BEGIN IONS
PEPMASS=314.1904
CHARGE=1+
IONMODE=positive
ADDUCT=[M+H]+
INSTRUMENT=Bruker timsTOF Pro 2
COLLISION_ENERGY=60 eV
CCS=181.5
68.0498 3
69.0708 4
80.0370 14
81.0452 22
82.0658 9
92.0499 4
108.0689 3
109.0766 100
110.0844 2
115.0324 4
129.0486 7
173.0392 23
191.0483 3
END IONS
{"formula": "C15H27N3O2S", "smiles": "CCn1cc(S(=O)(=O)N(C)C2CCC(C)(C)CC2)nc1C", "name": "N-(4,4-dimethylcyclohexyl)-1-ethyl-N,2-dimethyl-1H-imidazole-4-sulfonamide"}
